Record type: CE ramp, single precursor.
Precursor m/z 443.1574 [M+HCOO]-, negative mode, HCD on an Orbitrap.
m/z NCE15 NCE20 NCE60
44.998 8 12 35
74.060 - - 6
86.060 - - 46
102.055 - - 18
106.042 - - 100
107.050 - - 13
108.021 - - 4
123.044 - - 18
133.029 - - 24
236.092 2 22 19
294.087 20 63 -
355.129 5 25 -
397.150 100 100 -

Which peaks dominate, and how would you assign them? 397.150 C20H21N4O5-; 294.087 C16H12N3O3-; 236.092 C12H14NO4-; 107.050 C7H7O-; 102.055 C4H8NO2-; 86.060 C4H8NO-; 44.998 CHO2-
Neutral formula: C20H22N4O5
Class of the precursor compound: Phenylpropanoids and polyketides > Depsides and depsidones
Top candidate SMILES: CN(C)C(=O)COC(=O)Cc1ccc(OC(=O)c2ccc(N=C(N)N)cc2)cc1
What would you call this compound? Camostat Mesilate
